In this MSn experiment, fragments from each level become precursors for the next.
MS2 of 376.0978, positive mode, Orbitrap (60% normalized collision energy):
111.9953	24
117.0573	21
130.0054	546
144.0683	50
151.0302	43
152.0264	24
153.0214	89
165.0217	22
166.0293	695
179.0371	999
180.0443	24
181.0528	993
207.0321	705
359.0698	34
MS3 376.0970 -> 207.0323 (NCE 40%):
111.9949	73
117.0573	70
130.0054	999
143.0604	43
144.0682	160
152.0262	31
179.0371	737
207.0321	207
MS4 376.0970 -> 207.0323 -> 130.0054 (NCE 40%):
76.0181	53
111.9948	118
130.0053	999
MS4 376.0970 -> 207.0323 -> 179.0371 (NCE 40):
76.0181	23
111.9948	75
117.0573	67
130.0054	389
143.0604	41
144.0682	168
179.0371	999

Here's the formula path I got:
C17H16ClFN5O2+ -(C7H8FN3O)-> C10H8ClN2O+ -(CO)-> C9H8ClN2+
ADDUCT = [M+H]+
FORMULA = C17H15ClFN5O2
SMILES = CCc1nc2ccc(Cl)cn2c1C(=O)Nc1ccc(F)c(NC(N)=O)c1
